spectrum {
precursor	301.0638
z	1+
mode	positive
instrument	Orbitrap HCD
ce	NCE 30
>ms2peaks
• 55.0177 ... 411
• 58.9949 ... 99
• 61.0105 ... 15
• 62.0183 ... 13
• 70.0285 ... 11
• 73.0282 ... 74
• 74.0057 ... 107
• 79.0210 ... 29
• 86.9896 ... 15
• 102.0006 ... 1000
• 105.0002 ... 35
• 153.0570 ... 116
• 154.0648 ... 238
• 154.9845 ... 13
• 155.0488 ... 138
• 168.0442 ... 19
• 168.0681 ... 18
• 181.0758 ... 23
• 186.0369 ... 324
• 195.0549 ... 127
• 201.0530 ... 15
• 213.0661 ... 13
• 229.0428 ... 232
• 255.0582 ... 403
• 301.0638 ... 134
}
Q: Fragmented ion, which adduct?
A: [M+H]+
Q: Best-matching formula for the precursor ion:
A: C15H13N2O3S+
Q: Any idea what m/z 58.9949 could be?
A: C2H3S+
Q: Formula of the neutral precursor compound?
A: C15H12N2O3S
Q: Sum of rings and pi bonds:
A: 11
Q: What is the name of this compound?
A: 3-((5-(Naphthalen-2-yl)-1,3,4-oxadiazol-2-yl)thio)propanoic acid
Q: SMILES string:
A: c1ccc2ccc(-c3nnc(SCCC(=O)O)o3)cc2c1
